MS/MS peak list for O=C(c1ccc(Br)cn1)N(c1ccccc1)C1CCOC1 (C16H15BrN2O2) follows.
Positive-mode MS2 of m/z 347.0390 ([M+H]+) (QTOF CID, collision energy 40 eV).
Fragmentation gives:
m/z 77.0390 | 2; 91.0546 | 2; 104.0501 | 2; 118.0656 | 4; 131.0732 | 2; 146.0970 | 8; 155.9446 | 100; 173.9555 | 6; 183.9395 | 22; 258.9864 | 12.
